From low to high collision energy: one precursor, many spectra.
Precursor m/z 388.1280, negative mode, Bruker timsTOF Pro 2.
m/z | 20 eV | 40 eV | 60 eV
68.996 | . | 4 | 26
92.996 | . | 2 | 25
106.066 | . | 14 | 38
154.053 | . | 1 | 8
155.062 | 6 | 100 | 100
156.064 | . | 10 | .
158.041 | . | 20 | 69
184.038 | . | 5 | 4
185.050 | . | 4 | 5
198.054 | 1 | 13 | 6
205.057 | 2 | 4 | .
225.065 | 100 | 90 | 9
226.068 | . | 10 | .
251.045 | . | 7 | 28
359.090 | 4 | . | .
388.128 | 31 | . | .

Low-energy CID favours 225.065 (C11H8F3N2-), whereas high-energy CID favours 155.062 (C10H7N2-).
Adduct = [M-H]-
Fragments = 251.045 C12H6F3N2O-, 225.065 C11H8F3N2-, 155.062 C10H7N2-, 106.066 C7H8N-, 68.996 CF3-
Formula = C20H18F3N3O2
Smiles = CCOc1ccc(NC(=O)c2cnn(-c3ccccc3C)c2C(F)(F)F)cc1
